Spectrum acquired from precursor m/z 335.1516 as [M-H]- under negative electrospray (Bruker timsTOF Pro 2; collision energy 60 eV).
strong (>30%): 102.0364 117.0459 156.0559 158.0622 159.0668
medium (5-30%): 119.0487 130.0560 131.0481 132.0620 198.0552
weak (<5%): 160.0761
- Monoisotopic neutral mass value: 336.1586
- Give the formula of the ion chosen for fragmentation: C19H19N4O2-
- Fragmentation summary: 158.0622 C10H8NO-, 102.0364 C7H4N-
- m/z 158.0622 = C10H8NO-
- For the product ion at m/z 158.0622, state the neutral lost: C9H11N3O
- Which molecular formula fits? C19H20N4O2
- Compute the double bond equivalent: 12
- Which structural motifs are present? amide, methoxy, benzene ring
- Structure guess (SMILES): COc1cccc(CCC(=O)Nc2ccccc2-c2nncn2C)c1
